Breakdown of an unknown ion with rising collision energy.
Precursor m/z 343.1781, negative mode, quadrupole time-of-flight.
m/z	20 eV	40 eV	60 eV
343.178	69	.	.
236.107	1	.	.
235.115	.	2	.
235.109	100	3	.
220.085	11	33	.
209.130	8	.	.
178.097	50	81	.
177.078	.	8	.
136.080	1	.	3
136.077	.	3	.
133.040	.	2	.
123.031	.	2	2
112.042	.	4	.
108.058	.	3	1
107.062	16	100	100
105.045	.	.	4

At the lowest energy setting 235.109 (C12H15N2O3-) is the base peak; at the highest, 107.062 (C6H7N2-) is.
Which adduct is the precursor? [M-H]-
Can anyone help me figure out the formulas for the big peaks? 235.109 C12H15N2O3-; 220.085 C11H12N2O3-; 178.097 C9H12N3O-; 107.062 C6H7N2-
Elemental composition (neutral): C18H24N4O3
What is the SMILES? O=C1CC(C(=O)N(C)CC(=O)Nc2cc(C)ccn2)CN1CC1CC1
